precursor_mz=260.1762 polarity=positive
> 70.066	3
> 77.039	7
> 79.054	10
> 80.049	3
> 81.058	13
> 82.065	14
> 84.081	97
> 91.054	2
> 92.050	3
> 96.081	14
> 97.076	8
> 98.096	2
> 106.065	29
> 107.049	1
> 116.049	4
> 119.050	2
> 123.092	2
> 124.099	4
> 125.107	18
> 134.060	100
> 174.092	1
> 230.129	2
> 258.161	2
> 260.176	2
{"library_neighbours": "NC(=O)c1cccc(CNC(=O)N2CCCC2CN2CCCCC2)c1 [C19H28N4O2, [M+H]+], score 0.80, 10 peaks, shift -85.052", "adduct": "[M+H]+", "neutral_mass": "259.1685", "formula": "C15H21N3O", "precursor_ion": "C15H22N3O+", "fragments": "134.060 C8H8NO+, 125.107 C7H13N2+, 106.065 C7H8N+, 96.081 C6H10N+, 84.081 C5H10N+, 82.065 C5H8N+, 81.058 C5H7N+, 79.054 C6H7+", "diagnostic_ions": "77.039 = phenyl", "rdbe": "7", "smiles": "NC(=O)c1cccc(CN2CCN3CCCC3C2)c1", "instrument": "Bruker timsTOF Pro 2", "collision_energy": "40 eV", "ccs": "162.8"}
